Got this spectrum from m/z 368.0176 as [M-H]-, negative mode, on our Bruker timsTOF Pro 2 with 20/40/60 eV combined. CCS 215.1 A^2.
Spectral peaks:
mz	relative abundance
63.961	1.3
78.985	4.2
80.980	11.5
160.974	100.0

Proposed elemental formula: C16H16ClNO3S2
Output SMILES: CS(=O)(=O)c1ccc(C(=O)NC2CC(c3cccc(Cl)c3)C2)s1
